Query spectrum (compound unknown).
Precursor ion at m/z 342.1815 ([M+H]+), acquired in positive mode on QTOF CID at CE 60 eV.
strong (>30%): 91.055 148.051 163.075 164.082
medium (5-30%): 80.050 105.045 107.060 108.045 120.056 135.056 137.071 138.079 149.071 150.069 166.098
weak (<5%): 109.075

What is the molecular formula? C19H23N3O3. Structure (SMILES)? CC(O)(CCc1ccccc1)C(=O)N1CCc2nn(C)c(=O)cc2C1.
